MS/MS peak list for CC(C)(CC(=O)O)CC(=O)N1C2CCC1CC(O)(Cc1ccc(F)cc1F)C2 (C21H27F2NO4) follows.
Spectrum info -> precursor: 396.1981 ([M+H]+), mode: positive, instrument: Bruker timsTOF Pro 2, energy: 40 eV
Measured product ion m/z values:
[m=79.055 i=0.03; m=83.050 i=0.02; m=105.071 i=0.02; m=127.036 i=0.14; m=141.052 i=0.03; m=191.068 i=0.05; m=219.099 i=0.15; m=254.136 i=0.21; m=262.105 i=0.04; m=296.146 i=0.03; m=350.193 i=1.00; m=378.188 i=0.88]
Ion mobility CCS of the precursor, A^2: 189.5
